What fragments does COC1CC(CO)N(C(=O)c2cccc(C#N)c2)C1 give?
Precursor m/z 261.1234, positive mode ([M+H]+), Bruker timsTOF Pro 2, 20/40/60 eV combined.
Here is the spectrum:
mz,intensity
130.029,49
130.041,55
143.062,60
242.071,2
243.113,100
Ion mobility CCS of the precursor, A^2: 227.2
